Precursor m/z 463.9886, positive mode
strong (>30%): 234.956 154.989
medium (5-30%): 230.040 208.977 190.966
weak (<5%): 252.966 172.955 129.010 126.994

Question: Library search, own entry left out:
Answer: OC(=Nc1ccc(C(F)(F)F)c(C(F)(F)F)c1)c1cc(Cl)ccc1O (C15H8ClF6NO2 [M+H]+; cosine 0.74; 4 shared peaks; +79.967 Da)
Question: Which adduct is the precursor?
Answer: [M+H]+
Question: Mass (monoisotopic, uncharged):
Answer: 462.9811
Question: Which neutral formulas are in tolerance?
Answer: C16H9Cl2F6NO4 (+0.1 ppm), C15H9ClF6NO5P (+0.5 ppm), C10H7F6NO13 (-1.8 ppm); 172 CHNOPSFCl formulas within 5 ppm
Question: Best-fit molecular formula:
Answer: C15H9ClF6NO5P
Question: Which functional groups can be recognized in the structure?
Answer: amide; phosphate; benzene ring; trifluoromethyl; aryl chloride
Question: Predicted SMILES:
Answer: O=C(Nc1cc(C(F)(F)F)cc(C(F)(F)F)c1)c1cc(Cl)ccc1OP(=O)(O)O
Question: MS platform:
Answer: Orbitrap ID-X
Question: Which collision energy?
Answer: NCE 15/20/60 merged
